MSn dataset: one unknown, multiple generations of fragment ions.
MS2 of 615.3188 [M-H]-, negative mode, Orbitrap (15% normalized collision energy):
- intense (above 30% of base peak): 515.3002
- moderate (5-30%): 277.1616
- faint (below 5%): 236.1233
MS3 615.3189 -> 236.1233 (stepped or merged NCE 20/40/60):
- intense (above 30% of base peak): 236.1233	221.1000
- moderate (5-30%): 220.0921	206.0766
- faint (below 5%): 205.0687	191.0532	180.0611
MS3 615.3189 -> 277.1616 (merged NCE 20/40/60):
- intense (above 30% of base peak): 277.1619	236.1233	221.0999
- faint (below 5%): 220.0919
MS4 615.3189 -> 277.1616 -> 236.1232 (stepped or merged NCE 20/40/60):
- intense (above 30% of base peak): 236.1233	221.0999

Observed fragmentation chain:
C35H51O5S2- -(C21H31O4S)-> C14H20OS-
C35H51O5S2- -(C18H26O4S)-> C17H25OS- -(C3H5)-> C14H20OS-
1. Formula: C35H52O5S2
2. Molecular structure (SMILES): CC(C)(Sc1cc(C(C)(C)C)c(O)c(C(C)(C)C)c1)Sc1cc(C(C)(C)C)c(OC(=O)CCC(=O)O)c(C(C)(C)C)c1
3. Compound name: Succinobucol
